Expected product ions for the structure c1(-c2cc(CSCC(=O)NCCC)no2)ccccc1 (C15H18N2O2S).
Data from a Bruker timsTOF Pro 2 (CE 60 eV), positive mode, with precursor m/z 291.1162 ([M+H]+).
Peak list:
S [>30%]: 115.0548, 77.0394 [C6H5+], 130.0656 [C9H8N+], 105.0337, 103.0547, 91.0546
M [5-30%]: 128.0519 [C6H10NS+]
CCS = 171.0
